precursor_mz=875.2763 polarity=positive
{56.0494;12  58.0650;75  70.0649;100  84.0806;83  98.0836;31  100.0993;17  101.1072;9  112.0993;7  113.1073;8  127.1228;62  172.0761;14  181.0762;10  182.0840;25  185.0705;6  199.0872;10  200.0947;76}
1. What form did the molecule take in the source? [M+H]+
2. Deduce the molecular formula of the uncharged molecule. C47H44ClFN6O6S
3. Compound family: Phenylpropanoids and polyketides / Phenylpropanoic acids
4. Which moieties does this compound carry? carboxylic acid; methoxy; tertiary amine; benzene ring; piperazine; thiophene; pyrimidine
5. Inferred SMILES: c1cnc(-c2ccccc2OC)nc1COc1ccccc1CC(Oc1ncnc2sc(-c3ccc(F)cc3)c(-c3ccc(OCCN4CCN(C)CC4)c(Cl)c3C)c12)C(=O)O
6. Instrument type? Orbitrap ID-X
7. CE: NCE 60%
